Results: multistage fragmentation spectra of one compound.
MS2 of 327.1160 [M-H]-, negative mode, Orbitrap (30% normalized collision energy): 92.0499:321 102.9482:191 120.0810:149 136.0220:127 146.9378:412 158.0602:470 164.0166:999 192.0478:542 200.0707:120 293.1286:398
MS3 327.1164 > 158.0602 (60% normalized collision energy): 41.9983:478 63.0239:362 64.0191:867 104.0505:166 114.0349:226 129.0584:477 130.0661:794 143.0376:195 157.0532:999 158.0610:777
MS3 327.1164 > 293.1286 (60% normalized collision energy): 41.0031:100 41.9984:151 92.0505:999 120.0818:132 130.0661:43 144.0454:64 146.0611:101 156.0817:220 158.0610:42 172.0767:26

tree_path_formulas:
C18H19N2O2S- -(H2S)-> C18H17N2O2-
FORMULA	C18H20N2O2S
SMILES	Cc1ccc(NC(=O)CSCC(=O)Nc2ccccc2)c(C)c1
